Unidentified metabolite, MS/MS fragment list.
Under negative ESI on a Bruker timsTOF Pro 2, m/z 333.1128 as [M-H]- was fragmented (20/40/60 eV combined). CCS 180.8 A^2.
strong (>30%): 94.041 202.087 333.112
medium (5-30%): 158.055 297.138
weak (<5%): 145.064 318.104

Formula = C16H19ClN4O2
Groups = amide, benzene ring, aryl chloride
Name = 4-(2-chlorophenyl)-N-[1-(1H-1,2,4-triazol-3-yl)ethyl]oxane-4-carboxamide
Smiles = CC(NC(=O)C1(c2ccccc2Cl)CCOCC1)c1nc[nH]n1
